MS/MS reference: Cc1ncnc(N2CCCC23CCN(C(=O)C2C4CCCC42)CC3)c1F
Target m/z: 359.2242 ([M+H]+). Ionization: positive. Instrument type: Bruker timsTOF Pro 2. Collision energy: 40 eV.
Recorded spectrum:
- 79.0542 Th / 18 C6H7+
- 81.0696 Th / 41 C6H9+
- 95.0858 Th / 9 C7H11+
- 107.0855 Th / 3 C8H11+
- 109.0651 Th / 100 C7H9O+
- 124.1122 Th / 8 C8H14N+
- 128.0621 Th / 9 C5H7FN3+
- 140.0624 Th / 12 C6H7FN3+
- 222.1403 Th / 48 C12H17FN3+
- 234.1400 Th / 6 C13H17FN3+
- 251.1673 Th / 29 C13H20FN4+
- 359.2244 Th / 4 C20H28FN4O+
